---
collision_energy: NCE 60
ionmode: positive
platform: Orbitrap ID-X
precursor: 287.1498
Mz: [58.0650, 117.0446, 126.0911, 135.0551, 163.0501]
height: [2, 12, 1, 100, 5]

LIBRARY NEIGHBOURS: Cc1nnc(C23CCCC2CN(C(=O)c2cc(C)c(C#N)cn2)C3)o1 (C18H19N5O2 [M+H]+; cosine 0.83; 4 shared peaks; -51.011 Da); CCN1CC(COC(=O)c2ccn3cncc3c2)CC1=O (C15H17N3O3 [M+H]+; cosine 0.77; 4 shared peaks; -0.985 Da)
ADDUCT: [M+H]+
FORMULA: C15H18N4O2
RDBE: 9
SMILES: CN1CCOC2CN(C(=O)c3ccc4cc[nH]c4n3)CC21
